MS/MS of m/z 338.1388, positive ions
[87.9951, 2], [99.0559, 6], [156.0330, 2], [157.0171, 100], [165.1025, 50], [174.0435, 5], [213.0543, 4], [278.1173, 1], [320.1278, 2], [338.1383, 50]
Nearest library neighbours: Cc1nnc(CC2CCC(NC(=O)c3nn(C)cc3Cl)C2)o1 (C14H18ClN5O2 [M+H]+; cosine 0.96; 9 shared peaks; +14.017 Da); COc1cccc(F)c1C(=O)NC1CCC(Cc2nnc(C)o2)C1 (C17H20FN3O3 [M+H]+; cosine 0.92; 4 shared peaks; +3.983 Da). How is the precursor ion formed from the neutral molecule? [M+H]+. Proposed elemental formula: C15H20ClN5O2. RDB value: 8. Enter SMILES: n1c(C(=O)NC2CCC(Cc3nnc(C)o3)C2)c(Cl)c(C)n1C. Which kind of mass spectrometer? Bruker timsTOF Pro 2. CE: 20/40/60 eV combined. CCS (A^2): 175.1.
